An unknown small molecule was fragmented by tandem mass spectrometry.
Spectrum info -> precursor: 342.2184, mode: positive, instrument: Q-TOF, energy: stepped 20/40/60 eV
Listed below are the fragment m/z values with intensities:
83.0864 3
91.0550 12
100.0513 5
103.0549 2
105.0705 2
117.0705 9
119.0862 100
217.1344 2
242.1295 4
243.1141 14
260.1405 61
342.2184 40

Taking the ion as [M+H]+, the neutral mass is 342.2184 - 1.0073 = 341.2111 Da.
A 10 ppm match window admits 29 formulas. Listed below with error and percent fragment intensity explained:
C13H27N9S +0.3 ppm, 67%
C20H27N3O2 +2.3 ppm, 100%
C15H28ClN7 +4.8 ppm, 95%
C13H24FN9O +6.9 ppm, 65%
C18H26F3N3 +9.5 ppm, 62%
C20H27N3O2 explains m/z 100.0513 as C3H6N3O+, a fragment for which C15H28ClN7 has no subformula.
Of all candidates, C20H27N3O2 explains the product ions best (+2.3 ppm, RDBE 9).
Proposed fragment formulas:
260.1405 C14H18N3O2+, loss of C6H10
243.1141 C14H15N2O2+, loss of C6H13N
242.1295 C14H16N3O+, loss of C6H12O
119.0862 C9H11+, loss of C11H17N3O2
117.0705 C9H9+, loss of C11H19N3O2
100.0513 C3H6N3O+, loss of C17H22O
91.0550 C7H7+, loss of C13H21N3O2; benzyl/tropylium
Possible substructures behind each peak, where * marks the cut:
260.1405 *NC(=O)Cc1noc(CC(C)c2ccccc2C)n1
243.1141 *C(=O)Cc1noc(CC(C)c2ccccc2C)n1
119.0862 *C(C)c1ccccc1C
117.0705 *C(C)c1ccccc1C
These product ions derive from Cc1ccccc1C(C)Cc1nc(CC(=O)NC2CCCCC2)no1, molecular formula C20H27N3O2.
